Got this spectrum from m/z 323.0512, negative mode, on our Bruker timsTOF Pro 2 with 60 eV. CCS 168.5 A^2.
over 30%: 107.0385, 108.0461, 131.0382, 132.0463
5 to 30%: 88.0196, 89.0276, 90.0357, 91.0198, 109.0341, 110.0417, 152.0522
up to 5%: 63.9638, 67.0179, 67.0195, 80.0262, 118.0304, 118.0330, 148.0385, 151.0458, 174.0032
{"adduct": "[M-H]-", "formula": "C14H13FN2O4S", "smiles": "c1cc(S(=O)(=O)Nc2cccc(O)c2)cc(NC(C)=O)c1F"}
